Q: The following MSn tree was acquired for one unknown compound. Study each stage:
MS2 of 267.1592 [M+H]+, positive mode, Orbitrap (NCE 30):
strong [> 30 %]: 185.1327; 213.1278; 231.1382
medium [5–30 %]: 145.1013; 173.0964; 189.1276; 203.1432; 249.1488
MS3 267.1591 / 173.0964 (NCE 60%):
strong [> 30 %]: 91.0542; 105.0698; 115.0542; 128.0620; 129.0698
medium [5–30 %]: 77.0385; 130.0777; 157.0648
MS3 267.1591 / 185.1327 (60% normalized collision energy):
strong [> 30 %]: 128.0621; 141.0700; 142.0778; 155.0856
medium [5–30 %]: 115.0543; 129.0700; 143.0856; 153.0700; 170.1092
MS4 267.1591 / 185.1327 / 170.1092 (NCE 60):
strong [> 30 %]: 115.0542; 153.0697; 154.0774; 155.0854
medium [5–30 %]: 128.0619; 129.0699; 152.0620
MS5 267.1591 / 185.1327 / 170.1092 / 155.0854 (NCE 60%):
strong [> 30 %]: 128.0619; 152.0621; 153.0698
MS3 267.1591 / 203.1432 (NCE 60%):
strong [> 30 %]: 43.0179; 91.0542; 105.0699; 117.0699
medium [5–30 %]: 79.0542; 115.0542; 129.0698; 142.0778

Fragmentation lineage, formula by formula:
C15H23O4+, minus C3H10O3 gives C12H13O+
C15H23O4+, minus CH6O4 gives C14H17+, minus CH3 gives C13H14+, minus CH3 gives C12H11+
C15H23O4+, minus CH4O3 gives C14H19O+
From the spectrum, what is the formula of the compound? C15H22O4. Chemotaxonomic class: Terpene lactones. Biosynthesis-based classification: Terpenoids; Sesquiterpenoids; Guaiane sesquiterpenoids. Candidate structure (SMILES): CC1=C2CC3C(CCC3(C)O)C(C)(O)CC2OC1=O. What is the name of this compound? Zedoalactone c. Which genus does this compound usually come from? Curcuma.
